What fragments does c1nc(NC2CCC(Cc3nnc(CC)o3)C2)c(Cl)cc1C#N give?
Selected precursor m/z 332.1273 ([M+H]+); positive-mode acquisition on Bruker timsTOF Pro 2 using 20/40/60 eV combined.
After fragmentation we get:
332.128	66	C16H19ClN5O+
179.119	100	C10H15N2O+
154.017	9	C6H5ClN3+
118.041	2	C6H4N3+
113.072	31	C5H9N2O+
81.071	3	C6H9+
67.055	3	C5H7+
Ion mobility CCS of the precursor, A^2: 178.4
